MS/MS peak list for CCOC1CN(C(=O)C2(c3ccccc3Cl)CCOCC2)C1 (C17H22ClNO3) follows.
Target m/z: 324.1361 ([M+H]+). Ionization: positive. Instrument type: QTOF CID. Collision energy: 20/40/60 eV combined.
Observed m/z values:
103.0551(77);
115.0553(96);
116.0625(77);
125.0162(693);
128.0630(32);
129.0708(100);
130.0787(139);
138.9963(30);
139.0319(161);
141.0709(89);
142.0787(174);
151.0322(230);
165.0479(126);
177.0478(141);
195.0582(1000);
324.1370(626)
Ion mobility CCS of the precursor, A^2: 168.5
